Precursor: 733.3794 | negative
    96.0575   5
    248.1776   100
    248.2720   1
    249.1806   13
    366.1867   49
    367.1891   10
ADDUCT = [2M-H]-
NEUTRAL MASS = 367.1930
FORMULA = C18H29N3O3S
PRECURSOR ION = C36H57N6O6S2-
FRAGMENTS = 248.1776 C14H22N3O-; 96.0575 C4H6N3-
SMILES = Cc1cc(NC(=O)CCCC2CCCCC2)n(C2CCS(=O)(=O)C2)n1
INSTRUMENT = Bruker timsTOF Pro 2
COLLISION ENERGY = stepped 20/40/60 eV
CCS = 275.4
